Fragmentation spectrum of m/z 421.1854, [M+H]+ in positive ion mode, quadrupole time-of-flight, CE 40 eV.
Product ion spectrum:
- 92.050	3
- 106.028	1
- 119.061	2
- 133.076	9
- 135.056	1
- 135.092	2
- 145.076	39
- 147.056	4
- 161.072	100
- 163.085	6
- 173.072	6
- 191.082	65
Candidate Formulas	C13H30F2N6O3S2 (-1.8 ppm), C21H23F3N4O2 (+1.9 ppm), C11H21F5N10O2 (+2.9 ppm); 150 CHNOPSFCl formulas within 10 ppm
Formula	C21H23F3N4O2
Rdbe	11
Smiles	FC(F)(F)c1cccc(N2CCN(C(=O)c3cccnc3N3CCOCC3)CC2)c1
